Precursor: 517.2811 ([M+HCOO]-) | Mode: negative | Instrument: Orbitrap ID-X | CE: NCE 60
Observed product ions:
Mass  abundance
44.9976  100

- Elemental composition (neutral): C28H40O6
- Biosynthetic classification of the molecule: Terpenoids > Steroids
- Predicted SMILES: C(C)(C1CC(C)=C(CO)C(=O)O1)C1CCC2C3CC4OC45C(O)CCC(=O)C5(C)C3CCC12C
- What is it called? Dihydrowithaferin A
- Natural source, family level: Solanaceae
